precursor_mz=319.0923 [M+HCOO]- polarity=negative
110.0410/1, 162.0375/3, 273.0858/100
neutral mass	274.0940
candidate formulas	C9H14F4N2O3 (+0.2 ppm), C15H15FN2S (+0.4 ppm), C10H18F3O3P (-1.7 ppm), C7H19FN4O2S2 (+2.7 ppm), C7H19N2O7P (+4.0 ppm); 14 CHNOPSFCl formulas within 5 ppm
formula	C15H15FN2S
smiles	CC(NC(=S)Nc1ccc(F)cc1)c1ccccc1
instrument	Orbitrap ID-X
collision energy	NCE 15%
